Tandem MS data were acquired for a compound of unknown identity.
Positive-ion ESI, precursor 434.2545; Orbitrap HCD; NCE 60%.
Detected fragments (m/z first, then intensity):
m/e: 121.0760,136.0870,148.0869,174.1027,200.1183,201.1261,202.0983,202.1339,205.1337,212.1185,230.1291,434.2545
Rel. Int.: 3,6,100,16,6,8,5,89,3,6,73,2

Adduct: [M+H]+
Formula: C25H31N5O2
Groups: amide; ketone; aniline nitrogen; benzene ring; piperidine; piperazine
Smiles: c1cc(N2CCN(C(=O)C3CCN(c4cc5c(nn4)CCC5)CC3)CC2)ccc1C(C)=O
Name: 1-{4-[4-(1-{5H,6H,7H-cyclopenta[c]pyridazin-3-yl}piperidine-4-carbonyl)piperazin-1-yl]phenyl}ethan-1-one
